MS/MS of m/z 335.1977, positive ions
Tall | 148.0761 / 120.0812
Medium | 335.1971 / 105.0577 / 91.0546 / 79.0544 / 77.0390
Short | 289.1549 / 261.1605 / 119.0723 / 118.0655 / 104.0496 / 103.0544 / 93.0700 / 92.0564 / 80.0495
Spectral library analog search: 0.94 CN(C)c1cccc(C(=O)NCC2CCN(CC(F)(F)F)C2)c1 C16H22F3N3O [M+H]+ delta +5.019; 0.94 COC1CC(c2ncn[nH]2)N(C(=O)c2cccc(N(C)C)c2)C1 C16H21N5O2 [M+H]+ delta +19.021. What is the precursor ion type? [M+H]+. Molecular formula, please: C18H26N2O4. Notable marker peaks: 77.0390 = phenyl. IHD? 7. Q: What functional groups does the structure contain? ester, amide, aniline nitrogen, benzene ring. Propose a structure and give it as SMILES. CCOC(=O)CN(CC1CCCO1)C(=O)c1cccc(N(C)C)c1. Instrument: Bruker timsTOF Pro 2. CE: stepped 20/40/60 eV. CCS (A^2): 181.2.
